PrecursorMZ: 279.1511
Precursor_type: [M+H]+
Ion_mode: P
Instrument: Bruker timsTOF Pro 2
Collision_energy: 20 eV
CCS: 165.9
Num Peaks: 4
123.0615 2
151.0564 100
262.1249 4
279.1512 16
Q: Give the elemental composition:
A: C15H19FN2O2
Q: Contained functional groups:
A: amide, benzene ring, pyrrolidine, aryl fluoride
Q: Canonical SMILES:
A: Cc1cc(C(=O)N2CC(C)C(C(N)=O)C2)cc(C)c1F
